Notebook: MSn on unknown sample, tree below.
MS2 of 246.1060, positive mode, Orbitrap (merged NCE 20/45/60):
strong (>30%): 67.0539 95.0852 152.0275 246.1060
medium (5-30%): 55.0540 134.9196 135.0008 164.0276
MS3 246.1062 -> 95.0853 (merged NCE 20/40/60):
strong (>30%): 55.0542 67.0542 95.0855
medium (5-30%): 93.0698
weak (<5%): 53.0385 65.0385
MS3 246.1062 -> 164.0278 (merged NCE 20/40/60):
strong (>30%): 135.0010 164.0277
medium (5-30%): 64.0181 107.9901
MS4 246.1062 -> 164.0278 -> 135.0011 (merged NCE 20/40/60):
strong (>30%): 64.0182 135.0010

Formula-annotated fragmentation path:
C13H16N3S+ -(C6H5N3S)-> C7H11+
C13H16N3S+ -(C6H10)-> C7H6N3S+ -(CH3N)-> C6H3N2S+
Adduct:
[M+H-H2O]+
Formula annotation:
C13H17N3OS
SMILES:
c1cc2c(NCC3(O)CCCCC3)ncnc2s1
